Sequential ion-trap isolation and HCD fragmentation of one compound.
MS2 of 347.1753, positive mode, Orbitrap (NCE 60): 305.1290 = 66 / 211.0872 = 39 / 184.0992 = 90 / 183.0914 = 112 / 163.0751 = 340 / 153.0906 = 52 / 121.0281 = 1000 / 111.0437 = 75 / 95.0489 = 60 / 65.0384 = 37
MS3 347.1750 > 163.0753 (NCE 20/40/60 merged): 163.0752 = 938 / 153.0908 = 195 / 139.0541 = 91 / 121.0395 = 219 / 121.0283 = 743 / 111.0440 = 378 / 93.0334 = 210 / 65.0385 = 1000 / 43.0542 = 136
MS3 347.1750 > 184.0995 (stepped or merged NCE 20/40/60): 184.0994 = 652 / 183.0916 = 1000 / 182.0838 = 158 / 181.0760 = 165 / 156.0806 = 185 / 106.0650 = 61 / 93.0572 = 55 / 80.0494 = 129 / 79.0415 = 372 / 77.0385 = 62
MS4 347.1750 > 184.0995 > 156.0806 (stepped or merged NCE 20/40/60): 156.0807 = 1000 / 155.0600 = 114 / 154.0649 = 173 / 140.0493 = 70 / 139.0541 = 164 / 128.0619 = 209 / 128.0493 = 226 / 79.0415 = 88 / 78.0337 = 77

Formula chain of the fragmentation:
C22H23N2O2+ -(C12H12N2)-> C10H11O2+
C22H23N2O2+ -(C10H11O2)-> C12H12N2+ -(CH2N)-> C11H10N+
1. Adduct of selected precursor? [M+H]+
2. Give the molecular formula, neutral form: C22H22N2O2
3. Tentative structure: CCCOc1cccc(C(=O)Nc2ccc(Cc3ccncc3)cc2)c1
4. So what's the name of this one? 3-propoxy-N-[4-(pyridin-4-ylmethyl)phenyl]benzamide
